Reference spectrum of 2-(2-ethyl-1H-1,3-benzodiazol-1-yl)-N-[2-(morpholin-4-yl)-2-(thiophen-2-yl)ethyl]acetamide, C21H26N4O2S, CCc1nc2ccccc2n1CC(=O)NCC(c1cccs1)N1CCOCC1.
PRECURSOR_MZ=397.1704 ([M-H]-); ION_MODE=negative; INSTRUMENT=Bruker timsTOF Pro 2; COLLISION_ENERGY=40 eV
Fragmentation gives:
- intense, >30%: 159.092; 144.069
- moderate, 5-30%: 194.066; 145.080; 143.060; 131.065
